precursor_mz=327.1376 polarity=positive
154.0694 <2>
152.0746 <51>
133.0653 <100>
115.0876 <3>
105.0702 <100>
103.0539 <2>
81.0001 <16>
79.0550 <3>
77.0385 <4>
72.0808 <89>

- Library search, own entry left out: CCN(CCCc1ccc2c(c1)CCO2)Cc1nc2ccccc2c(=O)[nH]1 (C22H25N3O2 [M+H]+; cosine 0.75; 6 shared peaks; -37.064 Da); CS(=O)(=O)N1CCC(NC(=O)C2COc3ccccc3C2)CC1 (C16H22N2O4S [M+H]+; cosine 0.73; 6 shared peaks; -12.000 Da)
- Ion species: [M+H]+
- What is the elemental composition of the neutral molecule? C15H22N2O4S
- Which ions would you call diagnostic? 77.0385 = phenyl
- Translate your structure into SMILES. Cc1ccc2c(c1)C(NC(=O)NCC(C)(C)S(C)(=O)=O)CO2
- Which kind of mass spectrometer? Bruker timsTOF Pro 2
- CE: 40 eV
- CCS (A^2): 168.5
